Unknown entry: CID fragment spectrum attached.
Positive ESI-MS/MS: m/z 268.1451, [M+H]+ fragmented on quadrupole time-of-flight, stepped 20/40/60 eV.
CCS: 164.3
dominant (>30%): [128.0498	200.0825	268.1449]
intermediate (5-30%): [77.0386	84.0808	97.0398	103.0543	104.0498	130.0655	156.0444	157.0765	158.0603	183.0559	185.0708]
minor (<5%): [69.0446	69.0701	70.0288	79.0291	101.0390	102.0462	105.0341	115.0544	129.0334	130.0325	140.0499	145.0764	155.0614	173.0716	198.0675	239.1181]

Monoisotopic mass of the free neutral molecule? 267.1372
Ion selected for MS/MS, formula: C16H18N3O+
Give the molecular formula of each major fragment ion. 200.0825 C11H10N3O+; 185.0708 C11H9N2O+; 183.0559 C11H7N2O+; 157.0765 C10H9N2+; 155.0614 C10H7N2+; 84.0808 C5H10N+; 77.0386 C6H5+; 70.0288 C3H4NO+
Calculated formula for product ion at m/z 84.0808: C5H10N+
Precursor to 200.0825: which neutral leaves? C5H8
Marker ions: 77.0386 = phenyl
So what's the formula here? C16H17N3O
Rings/DBs: 10
Contained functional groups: amide, benzene ring, pyrimidine
Structure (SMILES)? CC(NC(=O)c1cncnc1-c1ccccc1)C1CC1
